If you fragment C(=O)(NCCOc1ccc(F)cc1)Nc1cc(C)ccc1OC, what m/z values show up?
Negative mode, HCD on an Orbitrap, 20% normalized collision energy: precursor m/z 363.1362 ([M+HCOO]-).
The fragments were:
>30%	44.998 111.025 [C6H4FO-]
5-30%	61.988 136.076 [C8H10NO-]
<5%	205.098 [C11H13N2O2-]
